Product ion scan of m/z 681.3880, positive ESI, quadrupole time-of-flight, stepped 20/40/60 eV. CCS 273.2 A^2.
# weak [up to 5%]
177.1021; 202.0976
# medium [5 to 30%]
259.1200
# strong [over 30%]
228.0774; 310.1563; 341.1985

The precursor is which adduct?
[2M+H]+
Q: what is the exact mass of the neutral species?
340.1899
Top-ranked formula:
C19H24N4O2
Write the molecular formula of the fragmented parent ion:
C38H49N8O4+
Resolved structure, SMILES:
CNC(=O)c1cccc(NC(=O)c2cnn(C3CCCCC3)c2)c1C
